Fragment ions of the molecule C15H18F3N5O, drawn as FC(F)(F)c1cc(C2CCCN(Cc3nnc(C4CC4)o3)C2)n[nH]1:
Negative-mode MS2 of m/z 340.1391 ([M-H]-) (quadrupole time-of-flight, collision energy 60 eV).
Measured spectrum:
major (over 30%): 161.0333	161.0371 | moderate (5 to 30%): 109.0438	113.0221	143.0370	148.0260	174.0384	189.0636	203.0807	212.0407	216.0787
Ion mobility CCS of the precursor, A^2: 181.2
